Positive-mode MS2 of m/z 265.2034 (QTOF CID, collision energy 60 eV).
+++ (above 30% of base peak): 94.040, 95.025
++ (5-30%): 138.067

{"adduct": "[M+H]+", "formula": "C14H24N4O", "precursor_ion": "C14H25N4O+", "smiles": "CCCC(NCCNC(=O)c1ccn[nH]1)C1CCC1"}
